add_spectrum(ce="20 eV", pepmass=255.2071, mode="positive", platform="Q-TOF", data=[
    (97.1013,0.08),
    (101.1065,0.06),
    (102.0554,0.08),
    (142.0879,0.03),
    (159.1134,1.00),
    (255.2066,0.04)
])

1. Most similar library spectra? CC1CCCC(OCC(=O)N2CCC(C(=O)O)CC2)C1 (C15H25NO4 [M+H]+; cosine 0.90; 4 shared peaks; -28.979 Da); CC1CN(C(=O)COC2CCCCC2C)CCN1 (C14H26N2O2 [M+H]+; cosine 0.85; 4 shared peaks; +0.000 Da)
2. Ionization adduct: [M+H]+
3. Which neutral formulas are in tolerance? C14H26N2O2 (+1.6 ppm), C7H23FN8O (+7.6 ppm)
4. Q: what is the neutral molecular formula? C14H26N2O2
5. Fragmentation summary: 159.1134 C7H15N2O2+; 142.0879 C7H12NO2+; 102.0554 C4H8NO2+; 101.1065 C5H13N2+; 97.1013 C7H13+
6. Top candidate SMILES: C1CN(C(=O)COC2CCCC(C)C2)C(C)CN1
